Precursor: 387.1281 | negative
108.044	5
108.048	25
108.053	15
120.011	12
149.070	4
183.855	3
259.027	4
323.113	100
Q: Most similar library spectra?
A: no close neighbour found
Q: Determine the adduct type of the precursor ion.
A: [M+HCOO]-
Q: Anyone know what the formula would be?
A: C15H17F3N4O2
Q: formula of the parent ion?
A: C16H18F3N4O4-
Q: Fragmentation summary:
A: 323.113 C15H14F3N4O-; 108.044 C6H6NO-
Q: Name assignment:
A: 3-[(3-methyl-1,2,4-oxadiazol-5-yl)methyl]-1-[6-(trifluoromethyl)pyridin-2-yl]piperidin-3-ol
Q: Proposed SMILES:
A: Cc1noc(CC2(O)CCCN(c3cccc(C(F)(F)F)n3)C2)n1
Q: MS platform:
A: Bruker timsTOF Pro 2
Q: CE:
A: stepped 20/40/60 eV
Q: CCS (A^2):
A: 187.5
